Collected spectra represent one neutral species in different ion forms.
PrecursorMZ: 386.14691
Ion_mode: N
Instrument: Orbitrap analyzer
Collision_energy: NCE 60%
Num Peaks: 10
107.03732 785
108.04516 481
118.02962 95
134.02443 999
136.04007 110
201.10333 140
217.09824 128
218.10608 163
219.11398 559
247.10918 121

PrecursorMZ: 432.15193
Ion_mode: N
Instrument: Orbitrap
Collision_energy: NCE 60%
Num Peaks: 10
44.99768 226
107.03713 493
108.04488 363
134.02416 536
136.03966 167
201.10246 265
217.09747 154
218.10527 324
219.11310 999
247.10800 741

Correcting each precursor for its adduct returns 387.1542 from 386.14691 as [M-H]-, 387.1537 from 432.15193 as [M+HCOO]-.
1. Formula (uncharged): C18H21N5O5
2. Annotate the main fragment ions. from the [M+HCOO]- precursor, 247.10800 C13H15N2O3-, 219.11310 C12H15N2O2-, 218.10527 C10H12N5O-, 134.02416 C7H4NO2-, 108.04488 C6H6NO-
3. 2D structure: Cc1noc(CNC(=O)N2CCC(C(=O)Nc3ccc4c(c3)OCO4)CC2)n1
